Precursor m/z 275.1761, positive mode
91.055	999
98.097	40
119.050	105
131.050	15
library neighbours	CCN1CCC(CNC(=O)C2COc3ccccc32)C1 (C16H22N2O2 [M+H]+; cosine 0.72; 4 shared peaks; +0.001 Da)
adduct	[M+H]+
neutral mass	274.1681
candidate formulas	C16H22N2O2 (+2.5 ppm), C14H27O3P (-3.5 ppm), C15H27ClO2 (-4.1 ppm), C11H23ClN6 (+5.7 ppm), C13H26N2O2S (-9.8 ppm); 9 CHNOPSFCl formulas within 10 ppm
formula	C16H22N2O2
precursor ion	C16H23N2O2+
groups	amide, secondary amine, benzene ring, piperidine
smiles	CNCC1CCCN(C(=O)C2COc3ccccc32)C1
instrument	Bruker timsTOF Pro 2
collision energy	60 eV
ccs	161.1
